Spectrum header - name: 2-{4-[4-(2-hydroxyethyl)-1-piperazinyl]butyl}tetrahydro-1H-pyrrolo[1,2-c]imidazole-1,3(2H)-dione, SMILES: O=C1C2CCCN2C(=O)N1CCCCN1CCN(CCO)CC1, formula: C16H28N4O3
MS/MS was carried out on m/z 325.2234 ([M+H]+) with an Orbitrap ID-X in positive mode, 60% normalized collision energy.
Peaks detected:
<pre>
m/z 70.065 | intensity 0.19
m/z 88.075 | intensity 0.11
m/z 97.076 | intensity 0.07
m/z 98.060 | intensity 0.09
m/z 98.096 | intensity 0.02
m/z 99.091 | intensity 0.02
m/z 106.065 | intensity 0.02
m/z 113.071 | intensity 0.04
m/z 125.071 | intensity 1.00
m/z 128.094 | intensity 0.06
m/z 131.118 | intensity 0.03
m/z 141.066 | intensity 0.25
m/z 153.066 | intensity 0.08
m/z 167.118 | intensity 0.10
m/z 171.076 | intensity 0.04
m/z 195.113 | intensity 0.12
m/z 238.155 | intensity 0.03
m/z 278.173 | intensity 0.04
m/z 325.223 | intensity 0.04
</pre>
